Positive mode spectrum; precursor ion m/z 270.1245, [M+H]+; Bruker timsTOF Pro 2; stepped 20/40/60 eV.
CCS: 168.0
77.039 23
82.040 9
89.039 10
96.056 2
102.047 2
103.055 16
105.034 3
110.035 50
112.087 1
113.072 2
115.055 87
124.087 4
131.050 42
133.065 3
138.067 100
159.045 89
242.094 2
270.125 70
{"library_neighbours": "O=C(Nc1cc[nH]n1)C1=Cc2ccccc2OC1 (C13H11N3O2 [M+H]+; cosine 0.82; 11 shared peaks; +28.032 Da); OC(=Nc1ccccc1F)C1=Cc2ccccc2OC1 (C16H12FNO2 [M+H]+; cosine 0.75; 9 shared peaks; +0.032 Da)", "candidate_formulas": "C15H15N3O2 (+3.0 ppm), C10H15F4N3O (+7.8 ppm), C11H21ClFNO3 (-8.1 ppm); 18 CHNOPSFCl formulas within 10 ppm", "formula": "C15H15N3O2", "fragments": "159.045 C10H7O2+, 138.067 C6H8N3O+, 131.050 C9H7O+, 115.055 C9H7+, 110.035 C4H4N3O+", "rdbe": "10", "smiles": "CCn1nccc1NC(=O)C1=Cc2ccccc2OC1", "name": "N-(1-ethyl-1H-pyrazol-5-yl)-2H-chromene-3-carboxamide"}
